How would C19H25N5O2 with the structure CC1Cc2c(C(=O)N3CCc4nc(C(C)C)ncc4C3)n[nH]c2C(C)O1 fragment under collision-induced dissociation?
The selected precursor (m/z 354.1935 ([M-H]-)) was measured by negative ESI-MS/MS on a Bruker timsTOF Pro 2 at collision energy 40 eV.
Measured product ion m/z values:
(292.1565,1.00) = C17H18N5-; (107.0612,0.29) = C6H7N2-; (310.1675,0.20) = C17H20N5O-; (202.0985,0.15) = C11H12N3O-; (174.1026,0.12) = C10H12N3-; (159.0929,0.12) = C10H11N2-; (267.1624,0.11); (147.0931,0.10) = C9H11N2-
CCS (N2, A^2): 211.7
